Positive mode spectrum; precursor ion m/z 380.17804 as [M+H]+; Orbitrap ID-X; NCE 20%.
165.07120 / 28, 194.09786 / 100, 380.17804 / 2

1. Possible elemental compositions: C14H21N9O4 (-2.3 ppm), C22H22FN3O2 (+3.1 ppm), C9H24F3N9O2S (-4.8 ppm); 38 CHNOPSFCl formulas within 5 ppm
2. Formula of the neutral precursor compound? C22H22FN3O2
3. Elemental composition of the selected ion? C22H23FN3O2+
4. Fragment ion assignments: 194.09786 C11H13FNO+, 165.07120 C10H10FO+
5. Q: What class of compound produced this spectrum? Organooxygen compounds / Carbonyl compounds
6. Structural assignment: O=C(CCCN1CC=C(n2c(=O)[nH]c3ccccc32)CC1)c1ccc(F)cc1
7. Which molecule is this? droperidol
